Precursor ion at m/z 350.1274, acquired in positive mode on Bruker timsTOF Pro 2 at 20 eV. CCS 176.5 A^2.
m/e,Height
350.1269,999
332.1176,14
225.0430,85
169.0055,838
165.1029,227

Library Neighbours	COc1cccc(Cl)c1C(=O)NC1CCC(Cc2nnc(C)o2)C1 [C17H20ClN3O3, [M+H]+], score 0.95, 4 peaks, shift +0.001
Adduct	[M+H]+
Neutral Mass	349.1193
Candidate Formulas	C17H20ClN3O3 (+2.3 ppm), C13H18F3N5OS (+4.9 ppm), C12H20FN5O4S (-5.4 ppm), C14H21ClF5NO (-8.8 ppm); 81 CHNOPSFCl formulas within 10 ppm
Formula	C17H20ClN3O3
Fragments	169.0055 C8H6ClO2+, 165.1029 C9H13N2O+
Rdbe	9
Smiles	COc1ccc(Cl)cc1C(=O)NC1CCC(Cc2nnc(C)o2)C1
